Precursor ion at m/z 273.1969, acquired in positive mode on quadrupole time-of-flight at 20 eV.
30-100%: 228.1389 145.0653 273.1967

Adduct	[M+H]+
Candidate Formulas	C14H25FN2O2 (-1.4 ppm), C17H24N2O (+2.8 ppm), C15H29O2P (-3.3 ppm), C7H22F2N8O (+4.3 ppm), C14H28N2OS (-9.6 ppm); 8 CHNOPSFCl formulas within 10 ppm
Formula	C17H24N2O
Rdbe	7
Groups	amide; tertiary amine; benzene ring
Name	N-[2-cyclopropyl-2-(dimethylamino)ethyl]-2,3-dihydro-1H-indene-5-carboxamide
Smiles	c12ccc(C(=O)NCC(C3CC3)N(C)C)cc1CCC2
